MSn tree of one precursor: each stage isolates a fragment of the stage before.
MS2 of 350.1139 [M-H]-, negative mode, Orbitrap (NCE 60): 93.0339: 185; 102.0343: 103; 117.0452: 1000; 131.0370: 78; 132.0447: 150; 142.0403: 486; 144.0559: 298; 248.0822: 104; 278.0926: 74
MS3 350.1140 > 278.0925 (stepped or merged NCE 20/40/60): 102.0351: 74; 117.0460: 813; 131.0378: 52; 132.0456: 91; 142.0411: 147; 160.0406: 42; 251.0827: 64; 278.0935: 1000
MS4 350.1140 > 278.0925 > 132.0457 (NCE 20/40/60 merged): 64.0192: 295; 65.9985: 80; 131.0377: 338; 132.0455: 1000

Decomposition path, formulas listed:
C19H16N3O4- -(C3H4O2)-> C16H12N3O2- -(C8H6N2O)-> C8H6NO-
Question: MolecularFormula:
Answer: C19H17N3O4
Question: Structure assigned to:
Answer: ETHYL 4-{[(2H-1,3-BENZODIOXOL-5-YL)METHYL]AMINO}QUINAZOLINE-2-CARBOXYLATE
Question: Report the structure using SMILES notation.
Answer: CCOC(=O)c1nc(NCc2ccc3c(c2)OCO3)c2ccccc2n1
